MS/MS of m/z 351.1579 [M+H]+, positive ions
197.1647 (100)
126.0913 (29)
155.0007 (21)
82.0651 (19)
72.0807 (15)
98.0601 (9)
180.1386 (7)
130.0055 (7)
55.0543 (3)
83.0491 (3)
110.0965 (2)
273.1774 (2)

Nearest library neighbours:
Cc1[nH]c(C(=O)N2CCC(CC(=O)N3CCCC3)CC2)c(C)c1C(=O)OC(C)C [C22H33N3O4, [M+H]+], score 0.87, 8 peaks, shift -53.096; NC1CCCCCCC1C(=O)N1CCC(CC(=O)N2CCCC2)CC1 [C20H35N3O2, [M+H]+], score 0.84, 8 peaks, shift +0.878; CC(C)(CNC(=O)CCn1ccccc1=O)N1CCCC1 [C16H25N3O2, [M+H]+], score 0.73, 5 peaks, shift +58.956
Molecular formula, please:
C17H23ClN4O2
Top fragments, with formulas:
197.1647 C11H21N2O+; 180.1386 C11H18NO+; 155.0007 C6H4ClN2O+; 126.0913 C7H12NO+; 98.0601 C5H8NO+; 82.0651 C5H8N+; 72.0807 C4H10N+; 55.0543 C4H7+
Q: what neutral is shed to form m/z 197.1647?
C6H3ClN2O
Functional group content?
amide; urea; pyridine; piperidine; pyrrolidine; aryl chloride
What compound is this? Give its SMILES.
O=C(CC1CCN(C(=O)Nc2cc(Cl)ccn2)CC1)N1CCCC1
Which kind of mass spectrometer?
Orbitrap ID-X
Which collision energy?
stepped or merged NCE 15/20/60
